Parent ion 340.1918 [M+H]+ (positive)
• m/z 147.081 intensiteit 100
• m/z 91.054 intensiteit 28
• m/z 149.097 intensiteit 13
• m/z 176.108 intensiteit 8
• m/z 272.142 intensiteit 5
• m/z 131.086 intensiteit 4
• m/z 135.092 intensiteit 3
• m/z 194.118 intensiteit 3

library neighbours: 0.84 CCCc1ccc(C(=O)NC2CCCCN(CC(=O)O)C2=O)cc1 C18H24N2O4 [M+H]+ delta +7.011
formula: C21H25NO3
fragments: 176.108 C11H14NO+, 149.097 C10H13O+, 147.081 C10H11O+, 131.086 C10H11+, 91.054 C7H7+
smiles: CC(O)(CCc1ccccc1)C(=O)NC1CCCOc2ccccc21
instrument: Orbitrap ID-X
collision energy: 30% (normalized)
